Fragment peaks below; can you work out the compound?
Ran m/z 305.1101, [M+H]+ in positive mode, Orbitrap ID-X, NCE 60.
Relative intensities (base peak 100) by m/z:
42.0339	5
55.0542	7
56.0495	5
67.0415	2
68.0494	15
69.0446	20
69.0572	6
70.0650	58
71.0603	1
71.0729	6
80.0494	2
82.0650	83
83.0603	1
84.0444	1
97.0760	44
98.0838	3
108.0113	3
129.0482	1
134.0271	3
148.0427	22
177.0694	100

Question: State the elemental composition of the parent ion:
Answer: C11H21N4O2S2+
Question: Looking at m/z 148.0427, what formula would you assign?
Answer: C5H10NO2S+
Question: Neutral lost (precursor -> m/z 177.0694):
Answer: C5H8N2S
Question: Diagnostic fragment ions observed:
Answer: 70.0650 = pyrrolinium (proline/pyrrolidine immonium)
Question: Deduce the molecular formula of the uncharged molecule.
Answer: C11H20N4O2S2
Question: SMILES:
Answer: CC(C)c1nsc(CN2CCC(NS(C)(=O)=O)C2)n1
